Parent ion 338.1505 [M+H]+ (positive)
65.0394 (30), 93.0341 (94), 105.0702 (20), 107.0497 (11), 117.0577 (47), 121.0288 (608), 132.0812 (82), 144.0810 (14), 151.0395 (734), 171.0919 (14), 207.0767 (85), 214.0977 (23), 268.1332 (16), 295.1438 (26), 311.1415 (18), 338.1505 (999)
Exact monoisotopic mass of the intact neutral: 337.1426. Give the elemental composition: C19H19N3O3. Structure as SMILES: Cc1ccc(-n2cc(NC(=O)c3occ4c3CCOC4)cn2)c(C)c1. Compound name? N-[1-(2,4-dimethylphenyl)-1H-pyrazol-4-yl]-4H,6H,7H-furo[3,4-c]pyran-1-carboxamide. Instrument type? Bruker timsTOF Pro 2. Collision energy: 20/40/60 eV combined. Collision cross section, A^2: 190.2.
